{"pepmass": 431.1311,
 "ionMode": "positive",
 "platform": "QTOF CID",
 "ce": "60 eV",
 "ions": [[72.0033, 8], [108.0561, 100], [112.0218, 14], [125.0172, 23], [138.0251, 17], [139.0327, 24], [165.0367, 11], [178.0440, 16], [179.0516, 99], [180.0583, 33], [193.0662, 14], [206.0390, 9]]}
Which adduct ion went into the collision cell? [M+H]+. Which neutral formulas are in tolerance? C21H23ClN4O2S (+1.9 ppm), C23H21ClF2N2O2 (-5.0 ppm), C19H14F4N8 (-9.1 ppm), C15H20ClFN8O4 (-9.7 ppm); 252 CHNOPSFCl formulas within 10 ppm. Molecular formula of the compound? C21H23ClN4O2S. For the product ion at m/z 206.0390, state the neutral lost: C12H16ClNO. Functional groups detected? amide, benzene ring, pyrazole, thiazole, aryl chloride. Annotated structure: Cc1nc(-c2cnn(C)c2)sc1C(=O)NCC1(c2cccc(Cl)c2)CCOCC1.
